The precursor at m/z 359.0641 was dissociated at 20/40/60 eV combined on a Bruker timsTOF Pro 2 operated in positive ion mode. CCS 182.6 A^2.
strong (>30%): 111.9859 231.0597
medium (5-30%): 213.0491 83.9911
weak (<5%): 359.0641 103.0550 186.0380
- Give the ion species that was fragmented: [M+H]+
- Candidate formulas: C16H14N4O2S2 (+2.8 ppm), C12H17ClF6OS (-6.9 ppm), C12H16F2O8S (+9.6 ppm); 153 CHNOPSFCl formulas within 10 ppm
- What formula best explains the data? C16H14N4O2S2
- Any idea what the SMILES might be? c1ccc(C(CNC(=O)c2cscn2)NC(=O)c2cscn2)cc1
